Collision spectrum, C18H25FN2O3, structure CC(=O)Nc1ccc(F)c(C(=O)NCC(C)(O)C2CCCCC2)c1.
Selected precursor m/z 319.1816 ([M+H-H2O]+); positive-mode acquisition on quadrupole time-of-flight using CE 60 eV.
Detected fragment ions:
over 30%: m/z 83.0300 110.0402 [C6H5FN+] 180.0461 [C9H7FNO2+]
5 to 30%: m/z 77.0395 81.0697 [C6H9+] 90.0342 [C6H4N+] 92.0589 104.0501 105.0702 [C8H9+] 111.0239 115.0541 116.0637 128.0615 130.0742 131.0867 132.0885 138.0348 [C7H5FNO+] 139.0193 152.0521 [C8H7FNO+]
up to 5%: m/z 124.0555 [C7H7FN+]
Collision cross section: 184.1
